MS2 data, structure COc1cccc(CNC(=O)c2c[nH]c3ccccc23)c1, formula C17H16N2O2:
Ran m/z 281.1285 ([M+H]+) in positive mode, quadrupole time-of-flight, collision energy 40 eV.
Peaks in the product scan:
HIGH [>30%]	121.0658 [C8H9O+]; 91.0550 [C7H7+]
MID [5-30%]	144.0454 [C9H6NO+]; 77.0391 [C6H5+]
LOW [<5%]	116.0500 [C8H6N+]; 106.0419 [C7H6O+]; 118.0660 [C8H8N+]
Ion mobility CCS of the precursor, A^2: 167.8
